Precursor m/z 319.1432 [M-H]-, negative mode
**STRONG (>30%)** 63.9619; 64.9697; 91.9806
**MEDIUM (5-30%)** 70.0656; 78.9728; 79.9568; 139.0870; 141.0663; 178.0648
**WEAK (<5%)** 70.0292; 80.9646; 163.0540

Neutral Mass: 320.1518
Formula: C12H24N4O4S
Fragments: 141.0663 C6H9N2O2-; 139.0870 C7H11N2O-; 91.9806 CH2NO2S-; 79.9568 O3S-; 78.9728 HNO2S-; 70.0656 C4H8N-; 64.9697 HO2S-; 63.9619 O2S-
Smiles: CC(C(=O)O)N1CCN(S(=O)(=O)N2CCN(C)CC2)CC1
Name: 2-{4-[(4-methylpiperazin-1-yl)sulfonyl]piperazin-1-yl}propanoic acid
Instrument: Orbitrap ID-X
Collision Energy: NCE 60
